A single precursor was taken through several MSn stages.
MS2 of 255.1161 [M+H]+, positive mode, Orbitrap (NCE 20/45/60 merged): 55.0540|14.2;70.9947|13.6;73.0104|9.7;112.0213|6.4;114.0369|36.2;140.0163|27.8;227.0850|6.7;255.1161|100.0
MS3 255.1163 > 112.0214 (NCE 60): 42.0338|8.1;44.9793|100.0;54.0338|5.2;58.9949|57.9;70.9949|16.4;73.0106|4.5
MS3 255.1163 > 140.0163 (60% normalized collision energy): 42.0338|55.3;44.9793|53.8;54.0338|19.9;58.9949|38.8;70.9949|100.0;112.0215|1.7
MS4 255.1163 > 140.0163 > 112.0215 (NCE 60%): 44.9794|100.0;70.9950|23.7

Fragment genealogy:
C12H19N2O2S+ -(C7H13NO2)-> C5H6NS+
C12H19N2O2S+ -(C6H13NO)-> C6H6NOS+ -(CO)-> C5H6NS+
formula: C12H18N2O2S
smiles: s1c(C)nc(C)c1C(=O)N(CCO)C1CCC1
